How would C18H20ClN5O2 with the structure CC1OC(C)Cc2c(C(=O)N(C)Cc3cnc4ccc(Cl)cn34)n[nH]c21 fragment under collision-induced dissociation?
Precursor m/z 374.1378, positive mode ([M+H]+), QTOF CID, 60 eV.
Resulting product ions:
S, >30%: 165.0221 [C8H6ClN2+] 135.0558 [C7H7N2O+]
M, 5-30%: 153.0221 [C7H6ClN2+] 111.9952 179.0822 [C9H11N2O2+] 148.0875 [C8H10N3+] 67.0178
Collision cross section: 192.1
